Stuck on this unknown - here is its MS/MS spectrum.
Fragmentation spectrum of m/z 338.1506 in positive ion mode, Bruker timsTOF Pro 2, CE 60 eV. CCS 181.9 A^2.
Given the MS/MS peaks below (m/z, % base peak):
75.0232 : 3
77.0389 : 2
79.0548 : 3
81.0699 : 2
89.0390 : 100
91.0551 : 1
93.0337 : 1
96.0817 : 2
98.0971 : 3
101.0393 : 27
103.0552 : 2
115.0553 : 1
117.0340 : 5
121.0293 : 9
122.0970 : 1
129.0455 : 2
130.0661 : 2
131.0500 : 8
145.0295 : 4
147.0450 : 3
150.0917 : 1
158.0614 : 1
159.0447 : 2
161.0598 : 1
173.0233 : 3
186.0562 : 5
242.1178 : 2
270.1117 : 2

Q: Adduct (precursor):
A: [M+H]+
Q: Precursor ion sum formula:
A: C19H20N3O3+
Q: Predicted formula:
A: C19H19N3O3
Q: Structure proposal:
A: C1CCC(Cn2cccn2)N(C(=O)c2cc(=O)c3ccccc3o2)C1
Q: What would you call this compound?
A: 2-{2-[(1H-pyrazol-1-yl)methyl]piperidine-1-carbonyl}-4H-chromen-4-one
